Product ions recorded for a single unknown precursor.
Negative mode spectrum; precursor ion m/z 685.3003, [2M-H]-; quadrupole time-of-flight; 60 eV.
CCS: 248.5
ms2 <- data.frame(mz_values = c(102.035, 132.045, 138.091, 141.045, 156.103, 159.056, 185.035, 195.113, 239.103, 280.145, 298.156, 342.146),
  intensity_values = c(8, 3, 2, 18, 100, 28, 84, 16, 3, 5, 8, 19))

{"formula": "C18H21N3O4", "groups": "carboxylic acid, amide, benzene ring, piperidine", "smiles": "O=C(O)CCC1CCCCN1C(=O)Cn1ncc2ccccc2c1=O"}
